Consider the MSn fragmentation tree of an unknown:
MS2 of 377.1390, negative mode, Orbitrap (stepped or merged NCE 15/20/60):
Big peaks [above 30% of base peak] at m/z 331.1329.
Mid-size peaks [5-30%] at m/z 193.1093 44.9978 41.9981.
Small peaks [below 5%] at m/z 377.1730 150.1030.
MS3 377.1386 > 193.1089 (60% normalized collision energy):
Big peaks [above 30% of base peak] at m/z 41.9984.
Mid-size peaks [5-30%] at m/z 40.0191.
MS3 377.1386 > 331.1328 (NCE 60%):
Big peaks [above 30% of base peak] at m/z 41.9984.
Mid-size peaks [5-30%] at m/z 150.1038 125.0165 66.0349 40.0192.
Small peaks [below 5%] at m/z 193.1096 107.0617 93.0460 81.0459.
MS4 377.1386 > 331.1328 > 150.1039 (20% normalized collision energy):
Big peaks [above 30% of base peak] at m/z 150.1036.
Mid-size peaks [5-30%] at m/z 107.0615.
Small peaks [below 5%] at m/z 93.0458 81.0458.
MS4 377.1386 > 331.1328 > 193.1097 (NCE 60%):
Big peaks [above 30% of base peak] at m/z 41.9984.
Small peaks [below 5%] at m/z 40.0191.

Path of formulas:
C18H22ClN4O3- -(C9H9ClO2)-> C9H13N4O-
C18H22ClN4O3- -(CH2O2)-> C17H20ClN4O- -(C9H8ClNO)-> C8H12N3-
C18H22ClN4O3- -(CH2O2)-> C17H20ClN4O- -(C8H7Cl)-> C9H13N4O-
Question: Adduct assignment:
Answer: [M+HCOO]-
Question: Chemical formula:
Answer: C17H21ClN4O
Question: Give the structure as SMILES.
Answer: CN1CCCC1c1cc(C(=O)NCCc2ccc(Cl)cc2)n[nH]1
